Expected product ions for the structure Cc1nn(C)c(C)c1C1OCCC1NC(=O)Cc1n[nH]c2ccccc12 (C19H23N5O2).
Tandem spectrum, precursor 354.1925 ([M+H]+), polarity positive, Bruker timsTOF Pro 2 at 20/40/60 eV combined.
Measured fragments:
strong (>30%): 131.061 [C8H7N2+] 159.056 [C9H7N2O+] 178.135 [C10H16N3+] 244.109 [C13H14N3O2+]
medium (5-30%): 86.061 [C4H8NO+] 104.051 [C7H6N+] 109.077 [C6H9N2+] 111.093 [C6H11N2+] 123.093 [C7H11N2+] 161.108 [C10H13N2+] 166.135 [C9H16N3+] 179.126 196.145 [C10H18N3O+] 336.183 [C19H22N5O+] 354.194 [C19H24N5O2+]
weak (<5%): 77.040 [C6H5+] 137.108 [C8H13N2+] 149.107 [C9H13N2+] 151.087 [C8H11N2O+] 324.182 [C18H22N5O+]
